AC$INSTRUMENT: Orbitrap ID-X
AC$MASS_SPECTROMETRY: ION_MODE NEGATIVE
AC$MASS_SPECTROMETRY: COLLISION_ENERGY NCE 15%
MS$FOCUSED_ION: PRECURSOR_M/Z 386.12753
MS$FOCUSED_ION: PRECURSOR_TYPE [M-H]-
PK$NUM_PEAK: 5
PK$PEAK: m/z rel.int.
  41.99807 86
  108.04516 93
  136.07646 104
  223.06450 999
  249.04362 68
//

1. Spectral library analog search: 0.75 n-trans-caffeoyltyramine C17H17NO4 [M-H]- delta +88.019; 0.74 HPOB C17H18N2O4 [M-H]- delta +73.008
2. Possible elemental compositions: C20H22ClN3O3 (-0.4 ppm), C15H19F2N5O5 (-1.6 ppm), C16H23FN3O5P (-2.9 ppm); 54 CHNOPSFCl formulas within 5 ppm
3. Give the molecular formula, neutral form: C20H22ClN3O3
4. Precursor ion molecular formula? C20H21ClN3O3-
5. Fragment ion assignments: 223.06450 C11H12ClN2O-; 136.07646 C8H10NO-; 108.04516 C6H6NO-
6. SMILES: CCOc1ccccc1NC(=O)NCC1CC(=O)N(c2ccc(Cl)cc2)C1
